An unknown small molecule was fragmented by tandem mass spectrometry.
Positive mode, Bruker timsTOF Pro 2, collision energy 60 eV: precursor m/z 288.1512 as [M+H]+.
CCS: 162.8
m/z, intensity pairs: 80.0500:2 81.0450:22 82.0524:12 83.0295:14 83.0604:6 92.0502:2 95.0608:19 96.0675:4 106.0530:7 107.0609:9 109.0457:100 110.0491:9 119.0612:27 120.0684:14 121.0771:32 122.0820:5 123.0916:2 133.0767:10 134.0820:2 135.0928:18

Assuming [M+H]+, what neutral mass results? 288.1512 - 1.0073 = 287.1439 Da.
formula_candidates=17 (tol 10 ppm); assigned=C16H18FN3O; error=+1.9 ppm; rdbe=9
So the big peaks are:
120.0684 C7H8N2+, loss of C9H11FNO
109.0457 C7H6F+, loss of C9H13N3O; fluorobenzyl
107.0609 C6H7N2+, loss of C10H12FNO
106.0530 C6H6N2+, loss of C10H13FNO
95.0608 C5H7N2+, loss of C11H12FNO
83.0604 C4H7N2+, loss of C12H12FNO
82.0524 C4H6N2+, loss of C12H13FNO
81.0450 C4H5N2+, loss of C12H14FNO
Candidate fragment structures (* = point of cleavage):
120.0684 *C1CCc2nccn2C1
109.0457 *Cc1ccccc1F
107.0609 *CCc1nccn1C*
106.0530 *CCc1nccn1C*
Formula C16H18FN3O - structure O=C(Cc1ccccc1F)NCC1CCc2nccn2C1.
Other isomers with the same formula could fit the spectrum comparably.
